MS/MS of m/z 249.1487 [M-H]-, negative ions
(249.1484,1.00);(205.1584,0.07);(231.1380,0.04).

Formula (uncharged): C15H22O3
Formula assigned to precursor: C15H21O3-
Tentative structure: C=C(C(=O)O)C1CC2=C(C)CCCC2(C)CC1O
What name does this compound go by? 2-[(2R,3S,4aR)-3-hydroxy-4a,8-dimethyl-2,3,4,5,6,7-hexahydro-1H-naphthalen-2-yl]prop-2-enoic acid
Has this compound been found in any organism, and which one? Neopallasia pectinata, Artemisia pectinata
MS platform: Orbitrap ID-X
Energy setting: 20% (normalized)
